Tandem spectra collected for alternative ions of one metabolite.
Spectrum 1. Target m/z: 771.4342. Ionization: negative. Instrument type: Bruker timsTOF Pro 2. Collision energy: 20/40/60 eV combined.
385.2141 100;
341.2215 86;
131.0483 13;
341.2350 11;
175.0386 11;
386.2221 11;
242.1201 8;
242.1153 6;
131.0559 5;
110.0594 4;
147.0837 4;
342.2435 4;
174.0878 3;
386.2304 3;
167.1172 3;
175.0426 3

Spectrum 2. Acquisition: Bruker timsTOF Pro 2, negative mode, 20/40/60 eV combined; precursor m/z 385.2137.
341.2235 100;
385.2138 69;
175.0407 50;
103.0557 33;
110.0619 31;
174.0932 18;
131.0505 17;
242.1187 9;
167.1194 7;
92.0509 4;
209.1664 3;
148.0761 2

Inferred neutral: 386.2207 from 771.4342 as [2M-H]-, 386.2210 from 385.2137 as [M-H]-
1. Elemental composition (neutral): C22H30N2O4
2. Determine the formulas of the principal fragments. from the [2M-H]- precursor, 385.2141 C22H29N2O4-, 341.2215 C21H29N2O2-, 242.1201 C15H16NO2-, 175.0386 C10H7O3-, 131.0483 C9H7O-
3. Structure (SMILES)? CC1CCCN(C(=O)C2CCN(C(=O)CC(C(=O)O)c3ccccc3)CC2)C1
